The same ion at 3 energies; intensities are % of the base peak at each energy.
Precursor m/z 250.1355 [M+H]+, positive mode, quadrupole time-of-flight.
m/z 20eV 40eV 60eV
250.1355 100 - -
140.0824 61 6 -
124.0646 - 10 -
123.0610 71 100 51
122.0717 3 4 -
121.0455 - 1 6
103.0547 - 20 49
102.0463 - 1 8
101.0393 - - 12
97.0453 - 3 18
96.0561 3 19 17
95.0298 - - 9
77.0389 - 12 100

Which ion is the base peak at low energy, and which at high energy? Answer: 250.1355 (C13H17FN3O+) and 77.0389 (C6H5+), respectively.
formula: C13H16FN3O
smiles: Cc1cccc(F)c1CNc1ccn(CCO)n1
name: 2-(3-{[(2-fluoro-6-methylphenyl)methyl]amino}-1H-pyrazol-1-yl)ethan-1-ol
